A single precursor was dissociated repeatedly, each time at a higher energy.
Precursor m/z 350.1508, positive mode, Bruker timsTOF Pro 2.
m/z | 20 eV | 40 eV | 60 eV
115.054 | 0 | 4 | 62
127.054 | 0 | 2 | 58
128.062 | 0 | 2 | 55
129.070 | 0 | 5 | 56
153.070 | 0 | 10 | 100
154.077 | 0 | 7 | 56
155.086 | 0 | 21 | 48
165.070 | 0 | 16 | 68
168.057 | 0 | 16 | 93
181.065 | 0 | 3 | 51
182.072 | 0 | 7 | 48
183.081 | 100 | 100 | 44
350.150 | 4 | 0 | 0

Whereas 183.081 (C13H11O+) is the most intense fragment under gentle conditions, 153.070 (C12H9+) prevails under harsh ones.
{"adduct": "[M+H]+", "fragments": "183.081 C13H11O+, 181.065 C13H9O+, 165.070 C13H9+, 155.086 C12H11+, 154.077 C12H10+, 153.070 C12H9+", "formula": "C20H19N3O3", "smiles": "Cc1n[nH]c(=O)c(C(=O)NCc2cccc(Oc3ccccc3)c2)c1C"}
